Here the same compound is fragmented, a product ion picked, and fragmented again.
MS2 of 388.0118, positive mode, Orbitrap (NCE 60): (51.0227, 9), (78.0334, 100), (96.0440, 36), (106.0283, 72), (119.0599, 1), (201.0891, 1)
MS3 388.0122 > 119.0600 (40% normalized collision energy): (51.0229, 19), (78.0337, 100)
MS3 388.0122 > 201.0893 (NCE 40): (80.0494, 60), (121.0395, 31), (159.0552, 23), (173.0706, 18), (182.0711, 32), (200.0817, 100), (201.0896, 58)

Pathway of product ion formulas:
C17H15BrN3OS+ -(C6H4BrS)-> C11H11N3O+
Q: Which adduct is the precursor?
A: [M+H]+
Q: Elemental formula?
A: C17H14BrN3OS
Q: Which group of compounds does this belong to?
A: Aryl thioethers
Q: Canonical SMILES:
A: Cc1nn(C(=O)c2cccnc2)c(C)c1Sc1ccc(Br)cc1
